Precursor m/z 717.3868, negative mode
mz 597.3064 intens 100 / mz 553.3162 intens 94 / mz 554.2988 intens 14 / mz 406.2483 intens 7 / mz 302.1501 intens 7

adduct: [M+HCOO]-
neutral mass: 672.3887
formula: C39H52N4O6
smiles: CC(C)CC(NC(=O)C(Cc1ccccc1)CC(O)C(Cc1ccccc1)NC(=O)OC(C)(C)C)C(=O)NC(Cc1ccccc1)C(N)=O
instrument: Orbitrap ID-X
collision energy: NCE 20%
